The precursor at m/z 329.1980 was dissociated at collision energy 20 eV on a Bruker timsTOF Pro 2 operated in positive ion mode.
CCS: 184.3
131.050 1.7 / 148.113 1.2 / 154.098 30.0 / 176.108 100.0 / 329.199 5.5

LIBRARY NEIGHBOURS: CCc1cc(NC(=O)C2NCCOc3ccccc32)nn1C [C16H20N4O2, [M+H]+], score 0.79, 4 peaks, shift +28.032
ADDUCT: [M+H]+
CANDIDATE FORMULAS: C18H24N4O2 (+2.4 ppm), C12H29ClN4O4 (+9.1 ppm), C16H23F3N4 (+9.9 ppm); 30 CHNOPSFCl formulas within 10 ppm
FORMULA: C18H24N4O2
GROUPS: amide; alcohol; secondary amine; benzene ring; pyrazole
SMILES: CC(NC1CC(O)C1n1cccn1)c1ccc(C(=O)N(C)C)cc1
NAME: 4-(1-{[(1S,2R,3R)-3-hydroxy-2-(1H-pyrazol-1-yl)cyclobutyl]amino}ethyl)-N,N-dimethylbenzamide
